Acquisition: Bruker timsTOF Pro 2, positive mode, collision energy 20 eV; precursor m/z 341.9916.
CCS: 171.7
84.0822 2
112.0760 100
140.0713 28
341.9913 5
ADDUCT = [M+H]+
FORMULA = C12H12BrN3O2S
PRECURSOR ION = C12H13BrN3O2S+
SMILES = CNC(=O)C1(c2nc(-c3cc(Br)cs3)no2)CCC1
